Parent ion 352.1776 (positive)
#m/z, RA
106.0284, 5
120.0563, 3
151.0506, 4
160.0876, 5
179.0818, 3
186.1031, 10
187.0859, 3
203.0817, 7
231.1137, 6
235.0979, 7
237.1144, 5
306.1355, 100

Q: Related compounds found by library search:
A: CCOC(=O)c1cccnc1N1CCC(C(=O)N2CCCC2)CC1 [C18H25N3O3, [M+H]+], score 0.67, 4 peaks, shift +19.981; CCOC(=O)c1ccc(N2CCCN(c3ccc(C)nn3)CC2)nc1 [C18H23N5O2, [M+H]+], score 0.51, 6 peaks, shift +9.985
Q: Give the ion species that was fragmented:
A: [M+H]+
Q: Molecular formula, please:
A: C19H21N5O2
Q: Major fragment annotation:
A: 306.1355 C17H16N5O+, 235.0979 C14H11N4+, 231.1137 C13H15N2O2+, 203.0817 C11H11N2O2+, 186.1031 C11H12N3+, 160.0876 C9H10N3+, 151.0506 C7H7N2O2+, 106.0284 C6H4NO+
Q: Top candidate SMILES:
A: c12ccccn1c(C1CCN(c3ccc(C(=O)OCC)cn3)CC1)nn2
Q: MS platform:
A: Bruker timsTOF Pro 2
Q: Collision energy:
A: 40 eV
Q: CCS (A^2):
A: 185.3
